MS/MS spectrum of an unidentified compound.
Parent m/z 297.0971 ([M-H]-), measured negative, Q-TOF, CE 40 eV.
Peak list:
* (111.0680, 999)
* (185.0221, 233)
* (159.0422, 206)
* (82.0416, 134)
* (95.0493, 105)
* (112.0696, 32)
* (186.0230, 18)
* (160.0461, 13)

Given [M-H]-, one obtains M = 297.0971 + 1.0073 = 298.1044 Da.
Mass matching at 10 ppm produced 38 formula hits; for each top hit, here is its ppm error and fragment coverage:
C13H13F3N4O +0.8 ppm, 100%
C11H10N10O +1.6 ppm, 96%
C11H18N6S2 +3.2 ppm, 96%
C10H20ClFN4OS +4.5 ppm, 99%
C9H20FN4O2PS +5.1 ppm, 99%
Taking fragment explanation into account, C13H13F3N4O ranks highest (+0.8 ppm; RDBE 8).
Fragment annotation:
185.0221 C9H4F3O-, loss of C4H8N4
159.0422 C8H6F3-, loss of C5H6N4O
111.0680 C4H7N4-, loss of C9H5F3O
82.0416 C3H4N3-, loss of C10H8F3NO
Answer: C13H13F3N4O, c1(CC(=O)NCc2n[nH]c(C)n2)cccc(C(F)(F)F)c1
